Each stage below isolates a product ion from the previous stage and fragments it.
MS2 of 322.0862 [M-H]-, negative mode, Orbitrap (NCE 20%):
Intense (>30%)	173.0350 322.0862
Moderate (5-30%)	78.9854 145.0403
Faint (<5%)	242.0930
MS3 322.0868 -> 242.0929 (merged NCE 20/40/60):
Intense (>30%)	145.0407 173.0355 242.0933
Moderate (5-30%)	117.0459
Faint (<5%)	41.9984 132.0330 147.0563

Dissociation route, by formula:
C14H16N3O4S- -(CH4O2S)-> C13H12N3O2-
{"formula": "C14H17N3O4S", "smiles": "c1(=O)[nH]c2ccccc2n1CC(=O)N1CCC(S(C)(=O)=O)C1"}
